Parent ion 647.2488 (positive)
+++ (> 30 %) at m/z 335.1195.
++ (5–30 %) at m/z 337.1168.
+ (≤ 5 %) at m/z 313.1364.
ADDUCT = [2M+Na]+
FORMULA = C18H20N2OS
INSTRUMENT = Bruker timsTOF Pro 2
COLLISION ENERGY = 20/40/60 eV combined
CCS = 247.3
